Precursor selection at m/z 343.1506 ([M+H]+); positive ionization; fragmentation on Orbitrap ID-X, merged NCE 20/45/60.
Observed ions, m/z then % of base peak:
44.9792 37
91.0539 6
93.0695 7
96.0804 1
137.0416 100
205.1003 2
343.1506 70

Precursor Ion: C16H27N2O2S2+
Fragments: 137.0416 C8H9S+, 93.0695 C7H9+, 91.0539 C7H7+, 44.9792 CHS+
Formula: C16H26N2O2S2
Groups: tertiary amine; sulfonamide; thioether; benzene ring; piperidine
Smiles: CCS(=O)(=O)NCC1CCN(Cc2ccccc2SC)CC1
